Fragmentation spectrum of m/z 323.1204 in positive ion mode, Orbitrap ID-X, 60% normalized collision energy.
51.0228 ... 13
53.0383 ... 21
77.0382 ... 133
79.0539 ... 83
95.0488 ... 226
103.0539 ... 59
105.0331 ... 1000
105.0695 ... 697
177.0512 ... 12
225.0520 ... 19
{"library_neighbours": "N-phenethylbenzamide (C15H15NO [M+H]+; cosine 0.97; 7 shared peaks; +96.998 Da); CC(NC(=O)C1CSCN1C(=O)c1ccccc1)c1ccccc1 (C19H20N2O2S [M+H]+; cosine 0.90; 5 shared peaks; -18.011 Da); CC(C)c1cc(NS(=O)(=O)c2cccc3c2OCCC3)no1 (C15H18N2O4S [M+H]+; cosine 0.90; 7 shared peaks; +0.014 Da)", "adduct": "[M+H]+", "formula": "C19H18N2OS", "smiles": "Cc1csc(=NC(=O)c2ccccc2)n1CCc1ccccc1"}
